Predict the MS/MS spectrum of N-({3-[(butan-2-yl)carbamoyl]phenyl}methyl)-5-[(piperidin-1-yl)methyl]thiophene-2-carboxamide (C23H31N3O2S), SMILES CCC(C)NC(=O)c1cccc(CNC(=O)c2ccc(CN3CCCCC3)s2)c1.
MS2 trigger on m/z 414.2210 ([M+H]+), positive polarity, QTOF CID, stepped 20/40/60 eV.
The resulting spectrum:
MZ        Height    ion
84.0808   36        C5H10N+
97.0109   557       C5H5S+
99.0066   24
119.0496  27        C8H7O+
125.0059  467       C6H5OS+
127.0026  23
132.0447  27        C8H6NO+
149.0713  113       C8H9N2O+
187.0578  29
205.1341  85        C12H17N2O+
213.0373  24        C13H9OS+
258.0591  999       C14H12NO2S+
260.0566  59
329.1324  97        C18H21N2O2S+
414.2222  697       C23H32N3O2S+
